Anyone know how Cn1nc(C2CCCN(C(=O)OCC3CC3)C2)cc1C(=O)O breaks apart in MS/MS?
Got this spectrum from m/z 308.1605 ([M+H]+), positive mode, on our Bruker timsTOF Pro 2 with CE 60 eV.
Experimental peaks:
Peak m/z: 139.0510,95.0609,80.0495,94.0657,77.0376,132.0687,106.0661,121.0762,70.0654,119.0605,147.0921,165.0685,147.0559,93.0450,133.0747,141.0662,179.0819,92.0497,107.0608,120.0811
RA: 100,20,6,6,6,5,5,5,5,4,4,4,4,4,3,3,3,3,2,2
annotation: C6H7N2O2+,C5H7N2+,C5H6N+,C6H8N+,-,C8H8N2+,C7H8N+,C7H9N2+,C4H8N+,C7H7N2+,C9H11N2+,-,C8H7N2O+,C5H5N2+,C8H9N2+,C6H9N2O2+,C9H11N2O2+,C6H6N+,C6H7N2+,C8H10N+
CCS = 170.2
